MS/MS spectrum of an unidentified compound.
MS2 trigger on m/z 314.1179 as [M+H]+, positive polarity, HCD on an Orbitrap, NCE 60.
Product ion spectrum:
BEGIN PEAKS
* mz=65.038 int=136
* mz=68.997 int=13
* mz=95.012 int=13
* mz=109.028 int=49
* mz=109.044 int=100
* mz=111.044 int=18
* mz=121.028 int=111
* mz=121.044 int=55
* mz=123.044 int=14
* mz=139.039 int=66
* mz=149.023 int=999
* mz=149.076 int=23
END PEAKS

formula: C18H16FNO3
smiles: O=C(NCC1(c2ccc(F)cc2)CC1)c1ccc2c(c1)OCO2
